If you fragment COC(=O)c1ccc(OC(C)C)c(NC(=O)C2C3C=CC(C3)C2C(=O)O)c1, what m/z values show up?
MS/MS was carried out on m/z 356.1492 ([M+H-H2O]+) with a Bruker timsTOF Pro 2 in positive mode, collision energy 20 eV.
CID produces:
314.102 294 C17H16NO5+
282.077 390 C16H12NO4+
248.057 999 C12H10NO5+
216.030 375 C11H6NO4+
Collision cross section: 182.3
